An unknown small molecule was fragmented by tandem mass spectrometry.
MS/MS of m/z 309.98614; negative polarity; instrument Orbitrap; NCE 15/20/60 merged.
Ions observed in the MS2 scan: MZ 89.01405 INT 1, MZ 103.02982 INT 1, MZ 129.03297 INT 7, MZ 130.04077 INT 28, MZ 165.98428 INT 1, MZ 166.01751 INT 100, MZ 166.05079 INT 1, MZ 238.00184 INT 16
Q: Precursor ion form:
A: [M-H]-
Q: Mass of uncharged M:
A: 310.9945
Q: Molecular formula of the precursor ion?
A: C11H5ClN3O6-
Q: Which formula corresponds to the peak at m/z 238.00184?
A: C9H5ClN3O3-
Q: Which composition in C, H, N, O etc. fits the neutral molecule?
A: C11H6ClN3O6
Q: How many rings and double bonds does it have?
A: 10
Q: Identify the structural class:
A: Amino acids, peptides, and analogues
Q: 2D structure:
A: N#Cc1cc(NC(=O)C(=O)O)c(Cl)c(NC(=O)C(=O)O)c1
Q: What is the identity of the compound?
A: Lodoxamide
